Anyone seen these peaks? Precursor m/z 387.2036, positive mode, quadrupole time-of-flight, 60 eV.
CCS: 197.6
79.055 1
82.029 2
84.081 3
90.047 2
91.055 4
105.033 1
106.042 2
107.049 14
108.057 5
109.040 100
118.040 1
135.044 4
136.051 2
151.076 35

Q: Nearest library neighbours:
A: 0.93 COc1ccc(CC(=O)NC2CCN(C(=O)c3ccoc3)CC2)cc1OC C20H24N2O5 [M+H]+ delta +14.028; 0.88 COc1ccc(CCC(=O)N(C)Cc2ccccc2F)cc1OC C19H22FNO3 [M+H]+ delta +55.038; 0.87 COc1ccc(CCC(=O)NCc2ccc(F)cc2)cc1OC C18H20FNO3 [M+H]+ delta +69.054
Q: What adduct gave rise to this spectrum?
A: [M+H]+
Q: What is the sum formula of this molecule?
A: C20H26N4O4
Q: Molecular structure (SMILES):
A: COc1ccc(CC(=O)N2CCC(NC(=O)c3cnn(C)c3)CC2)cc1OC
